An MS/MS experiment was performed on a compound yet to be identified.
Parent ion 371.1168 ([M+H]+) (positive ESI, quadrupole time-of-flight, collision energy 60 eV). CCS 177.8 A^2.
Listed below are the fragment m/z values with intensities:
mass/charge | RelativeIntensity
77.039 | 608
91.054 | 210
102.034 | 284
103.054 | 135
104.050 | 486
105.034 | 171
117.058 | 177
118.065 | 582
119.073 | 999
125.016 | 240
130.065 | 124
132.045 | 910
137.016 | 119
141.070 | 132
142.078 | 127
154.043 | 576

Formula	C20H19ClN2O3
Smiles	CC1COC(c2cccc(Cl)c2)CN1C(=O)Cc1noc2ccccc12
